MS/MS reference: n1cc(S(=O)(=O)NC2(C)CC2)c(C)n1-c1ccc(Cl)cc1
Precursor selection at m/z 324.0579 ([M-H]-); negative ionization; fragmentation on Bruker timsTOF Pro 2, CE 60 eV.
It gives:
# MZ|abundance [%]|Annotation
114.0341|21|
126.0107|3|
149.0038|10|
150.0118|100|
155.0618|3|C10H7N2-
175.0059|13|C9H4ClN2-
191.0389|39|C10H8ClN2-
CCS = 176.7
